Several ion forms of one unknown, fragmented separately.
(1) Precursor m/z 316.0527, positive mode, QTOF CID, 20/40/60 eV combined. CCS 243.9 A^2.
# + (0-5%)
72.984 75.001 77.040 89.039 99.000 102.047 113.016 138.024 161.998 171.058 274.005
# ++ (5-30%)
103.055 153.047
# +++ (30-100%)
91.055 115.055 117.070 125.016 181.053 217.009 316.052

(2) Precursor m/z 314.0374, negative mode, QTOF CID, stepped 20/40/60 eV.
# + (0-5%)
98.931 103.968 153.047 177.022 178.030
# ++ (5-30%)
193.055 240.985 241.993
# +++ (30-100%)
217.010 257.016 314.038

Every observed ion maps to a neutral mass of 315.0454 from 316.0527 as [M+H]+; 315.0447 from 314.0374 as [M-H]-.
{"formula": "C12H14ClN3O3S", "fragments": "from the [M-H]- precursor, 217.010 C9H10ClO2S-", "smiles": "O=S(=O)(Nc1nnc(C)o1)c1cc(C(C)C)ccc1Cl", "name": "2-chloro-N-(5-methyl-1,3,4-oxadiazol-2-yl)-5-(propan-2-yl)benzene-1-sulfonamide"}
